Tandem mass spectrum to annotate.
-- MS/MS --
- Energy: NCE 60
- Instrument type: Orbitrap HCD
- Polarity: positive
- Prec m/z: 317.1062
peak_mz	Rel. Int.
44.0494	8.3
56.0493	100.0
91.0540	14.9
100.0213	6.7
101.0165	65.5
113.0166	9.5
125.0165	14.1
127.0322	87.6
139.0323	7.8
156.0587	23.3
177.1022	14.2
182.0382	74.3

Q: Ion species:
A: [M+H]+
Q: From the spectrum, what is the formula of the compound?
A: C15H16N4O2S
Q: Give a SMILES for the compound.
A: C1CN(C(=O)Nc2ccccc2C)CC(=O)N1c1nccs1
Q: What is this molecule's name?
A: N-(2-methylphenyl)-3-oxo-4-(1,3-thiazol-2-yl)piperazine-1-carboxamide
